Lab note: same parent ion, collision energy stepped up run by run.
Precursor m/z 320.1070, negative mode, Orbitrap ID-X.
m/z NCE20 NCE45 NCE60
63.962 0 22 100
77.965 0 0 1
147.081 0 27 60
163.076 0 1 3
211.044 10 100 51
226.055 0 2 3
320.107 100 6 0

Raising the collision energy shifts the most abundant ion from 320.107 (C15H18N3O3S-) to 63.962 (O2S-).
Precursor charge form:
[M-H]-
Propose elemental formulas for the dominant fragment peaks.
211.044 C10H11O3S-, 147.081 C10H11O-, 63.962 O2S-
Provide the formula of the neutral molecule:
C15H19N3O3S
Propose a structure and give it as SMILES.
Cc1n[nH]c(C)c1NS(=O)(=O)c1ccc2c(c1)CC(C)(C)O2
